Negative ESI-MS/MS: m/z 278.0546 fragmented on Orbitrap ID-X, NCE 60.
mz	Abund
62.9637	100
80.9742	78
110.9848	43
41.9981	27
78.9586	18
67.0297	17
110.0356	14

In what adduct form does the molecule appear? [M-H]-
Formula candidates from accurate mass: C8H14N3O6P (-0.5 ppm), C12H19Cl2NS (+1.3 ppm), C8H6FN9O2 (-3.5 ppm); 16 CHNOPSFCl formulas within 5 ppm
Which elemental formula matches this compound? C8H14N3O6P
Annotated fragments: 110.9848 CH4O4P-; 110.0356 C4H4N3O-; 80.9742 H2O3P-; 78.9586 O3P-; 67.0297 C3H3N2-; 62.9637 O2P-; 41.9981 CNO-
What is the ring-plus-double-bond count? 4
Class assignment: Organoheterocyclic compounds > Diazines > Pyrimidines and pyrimidine derivatives
Contained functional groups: alcohol; pyrimidine
Please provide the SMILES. Nc1ccn(CC(CO)OCP(=O)(O)O)c(=O)n1
Which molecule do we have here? Cidofovir
